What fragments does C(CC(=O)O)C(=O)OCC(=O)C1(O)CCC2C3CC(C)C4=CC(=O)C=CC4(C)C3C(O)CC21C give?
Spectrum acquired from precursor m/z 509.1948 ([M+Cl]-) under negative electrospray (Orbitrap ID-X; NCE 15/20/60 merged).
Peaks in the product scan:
[125.0600  12 <C7H9O2->; 135.0810  4 <C9H11O->; 159.0443  5 <C10H7O2->; 186.0672  6 <C12H10O2->; 201.0914  8 <C13H13O2->; 294.1252  31 <C19H18O3->; 309.1484  35; 325.1822  3; 327.1578  3; 341.1747  3; 343.1903  100; 373.2010  12 <C22H29O5->; 417.0913  5; 473.2176  9 <C26H33O8->]
